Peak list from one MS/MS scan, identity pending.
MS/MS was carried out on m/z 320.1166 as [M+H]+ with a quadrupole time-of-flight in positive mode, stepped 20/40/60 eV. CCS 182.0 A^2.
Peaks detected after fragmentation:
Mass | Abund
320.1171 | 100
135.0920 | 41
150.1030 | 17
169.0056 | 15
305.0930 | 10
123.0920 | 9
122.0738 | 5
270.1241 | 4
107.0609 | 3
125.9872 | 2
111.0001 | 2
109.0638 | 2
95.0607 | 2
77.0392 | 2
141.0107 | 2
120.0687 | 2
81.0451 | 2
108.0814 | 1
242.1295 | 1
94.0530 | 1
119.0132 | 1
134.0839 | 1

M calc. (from [M+H]+): 320.1166 - 1.0073 = 319.1093 Da
Of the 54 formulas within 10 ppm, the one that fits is C16H18ClN3O2 (+1.8 ppm, RDBE 9).
Going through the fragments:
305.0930 C15H16ClN3O2+, loss of a methyl radical (CH3)
169.0056 C8H6ClO2+, loss of C8H13N3
150.1030 C8H12N3+, loss of C8H7ClO2
135.0920 C8H11N2+, loss of C8H8ClNO2
123.0920 C7H11N2+, loss of C9H8ClNO2
Top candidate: 3-chloro-N-({5H,6H,7H,8H-imidazo[1,2-a]pyridin-3-yl}methyl)-4-methoxybenzamide, C16H18ClN3O2, SMILES COc1ccc(C(=O)NCc2cnc3n2CCCC3)cc1Cl
